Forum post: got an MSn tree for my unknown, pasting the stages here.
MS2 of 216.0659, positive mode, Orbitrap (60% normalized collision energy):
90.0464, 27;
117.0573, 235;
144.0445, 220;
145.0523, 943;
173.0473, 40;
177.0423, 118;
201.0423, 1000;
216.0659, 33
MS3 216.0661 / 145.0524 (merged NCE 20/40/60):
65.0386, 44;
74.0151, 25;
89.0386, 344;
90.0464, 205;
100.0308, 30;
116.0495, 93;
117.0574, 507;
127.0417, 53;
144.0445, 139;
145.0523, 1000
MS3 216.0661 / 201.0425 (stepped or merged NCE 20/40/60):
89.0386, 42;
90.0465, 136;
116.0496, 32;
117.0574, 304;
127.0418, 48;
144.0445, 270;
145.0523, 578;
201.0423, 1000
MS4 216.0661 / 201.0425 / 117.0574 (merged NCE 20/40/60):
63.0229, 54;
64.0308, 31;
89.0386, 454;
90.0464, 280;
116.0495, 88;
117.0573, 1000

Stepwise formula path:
C12H10NO3+, minus CH3 gives C11H7NO3+
The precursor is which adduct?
[M+H]+
Molecular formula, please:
C12H9NO3
Chemical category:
Furanoquinolines
Best-matching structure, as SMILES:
COc1c2ccoc2nc2c(O)cccc12
Proper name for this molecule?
Robustine
Best-documented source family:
Rutaceae
